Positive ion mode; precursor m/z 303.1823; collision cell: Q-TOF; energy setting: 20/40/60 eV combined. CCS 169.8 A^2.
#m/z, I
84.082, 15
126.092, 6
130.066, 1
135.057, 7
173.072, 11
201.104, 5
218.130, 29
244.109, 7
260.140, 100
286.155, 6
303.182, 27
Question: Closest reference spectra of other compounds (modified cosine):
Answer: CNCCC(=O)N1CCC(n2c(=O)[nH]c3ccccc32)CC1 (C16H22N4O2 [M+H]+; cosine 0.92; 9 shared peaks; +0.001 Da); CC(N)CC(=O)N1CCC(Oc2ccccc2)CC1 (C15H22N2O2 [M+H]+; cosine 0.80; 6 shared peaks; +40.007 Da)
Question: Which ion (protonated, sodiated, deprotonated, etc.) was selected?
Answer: [M+H]+
Question: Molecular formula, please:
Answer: C16H22N4O2
Question: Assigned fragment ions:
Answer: 260.140 C14H18N3O2+, 218.130 C12H16N3O+, 84.082 C5H10N+
Question: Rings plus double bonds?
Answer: 8
Question: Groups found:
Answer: amide; primary amine; benzene ring; piperidine; imidazole
Question: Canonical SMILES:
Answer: CC(N)CC(=O)N1CCC(n2c(=O)[nH]c3ccccc32)CC1
